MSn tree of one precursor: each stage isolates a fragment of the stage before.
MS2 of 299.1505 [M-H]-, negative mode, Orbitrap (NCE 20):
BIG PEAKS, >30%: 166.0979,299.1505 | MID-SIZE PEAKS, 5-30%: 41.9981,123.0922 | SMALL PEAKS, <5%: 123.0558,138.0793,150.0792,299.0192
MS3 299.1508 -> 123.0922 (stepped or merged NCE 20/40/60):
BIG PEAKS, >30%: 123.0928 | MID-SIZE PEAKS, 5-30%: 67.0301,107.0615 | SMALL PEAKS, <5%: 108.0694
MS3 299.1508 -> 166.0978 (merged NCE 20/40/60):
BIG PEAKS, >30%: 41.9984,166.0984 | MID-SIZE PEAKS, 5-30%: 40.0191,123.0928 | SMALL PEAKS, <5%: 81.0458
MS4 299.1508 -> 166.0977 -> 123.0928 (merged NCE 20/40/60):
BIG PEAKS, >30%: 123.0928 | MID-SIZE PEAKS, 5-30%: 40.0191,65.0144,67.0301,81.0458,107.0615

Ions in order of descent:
C16H19N4O2- -(C9H8N2O2)-> C7H11N2-
C16H19N4O2- -(C8H7NO)-> C8H12N3O- -(CHNO)-> C7H11N2-
Q: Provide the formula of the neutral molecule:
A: C16H20N4O2
Q: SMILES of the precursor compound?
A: COc1ccc(C=NNC(=O)c2cc(C(C)(C)C)[nH]n2)cc1
